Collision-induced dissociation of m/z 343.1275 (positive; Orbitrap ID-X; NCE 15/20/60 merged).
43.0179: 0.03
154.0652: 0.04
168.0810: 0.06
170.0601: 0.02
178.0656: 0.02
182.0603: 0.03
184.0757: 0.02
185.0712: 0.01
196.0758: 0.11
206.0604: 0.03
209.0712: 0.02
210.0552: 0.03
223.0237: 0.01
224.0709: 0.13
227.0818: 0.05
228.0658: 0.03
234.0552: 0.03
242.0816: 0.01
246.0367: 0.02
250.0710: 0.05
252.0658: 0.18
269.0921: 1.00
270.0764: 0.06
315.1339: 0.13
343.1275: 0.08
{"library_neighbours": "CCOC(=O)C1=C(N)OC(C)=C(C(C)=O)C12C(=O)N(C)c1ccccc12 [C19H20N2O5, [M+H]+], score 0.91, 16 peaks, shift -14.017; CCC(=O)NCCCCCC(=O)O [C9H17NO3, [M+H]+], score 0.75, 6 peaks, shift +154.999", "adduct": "[M+H]+", "formula": "C18H18N2O5", "precursor_ion": "C18H19N2O5+", "fragments": "315.1339 C17H19N2O4+, 270.0764 C15H12NO4+, 269.0921 C15H13N2O3+, 252.0658 C15H10NO3+, 227.0818 C13H11N2O2+, 224.0709 C14H10NO2+, 196.0758 C13H10NO+, 168.0810 C12H10N+", "groups": "ester, lactam, ketone, benzene ring", "smiles": "C1(N)=C(C(=O)OCC)C2(C(=O)Nc3ccccc32)C(C(C)=O)=C(C)O1"}
